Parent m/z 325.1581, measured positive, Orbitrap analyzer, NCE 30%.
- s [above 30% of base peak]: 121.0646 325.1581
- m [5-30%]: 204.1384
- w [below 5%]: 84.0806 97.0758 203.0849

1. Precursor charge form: [M+H]+
2. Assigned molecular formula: C16H24N2O3S
3. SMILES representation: COc1cccc(CN2CCCC(NS(=O)(=O)C3CC3)C2)c1
